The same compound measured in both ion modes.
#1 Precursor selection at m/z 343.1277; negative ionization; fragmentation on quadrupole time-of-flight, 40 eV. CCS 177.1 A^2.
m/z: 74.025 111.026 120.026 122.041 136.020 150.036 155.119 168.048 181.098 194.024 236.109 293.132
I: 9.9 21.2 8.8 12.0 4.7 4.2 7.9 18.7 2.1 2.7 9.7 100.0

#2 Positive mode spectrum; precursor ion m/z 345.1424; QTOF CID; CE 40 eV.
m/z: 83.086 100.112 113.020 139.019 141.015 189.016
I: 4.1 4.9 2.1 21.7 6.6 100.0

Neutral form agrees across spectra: 344.1350 from 343.1277 as [M-H]-; 344.1351 from 345.1424 as [M+H]+.
Q: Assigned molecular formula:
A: C16H19F3N2O3
Q: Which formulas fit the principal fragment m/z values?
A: from the [M-H]- precursor, 293.132 C15H18FN2O3-; 155.119 C8H15N2O-; 136.020 C7H3FNO-; 122.041 C7H5FN-; 111.026 C6H4FO-
Q: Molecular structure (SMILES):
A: O=C(CNC(=O)c1ccc(F)cc1OC(F)F)NC1CCCCC1
